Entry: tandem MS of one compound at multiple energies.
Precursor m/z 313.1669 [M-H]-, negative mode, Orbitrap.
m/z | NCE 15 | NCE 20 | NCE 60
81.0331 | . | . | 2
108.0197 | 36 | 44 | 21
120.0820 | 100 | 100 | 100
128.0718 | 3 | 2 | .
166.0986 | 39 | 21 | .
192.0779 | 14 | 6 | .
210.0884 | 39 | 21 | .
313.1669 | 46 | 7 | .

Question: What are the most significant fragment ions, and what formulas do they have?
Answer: 192.0779 C9H10N3O2-, 166.0986 C8H12N3O-, 120.0820 C8H10N-, 108.0197 C4H2N3O-
Question: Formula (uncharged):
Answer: C17H22N4O2
Question: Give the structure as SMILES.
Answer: N(C(=O)Nc1ccc(C)c(C)c1)c1cnn(C2CCOCC2)c1
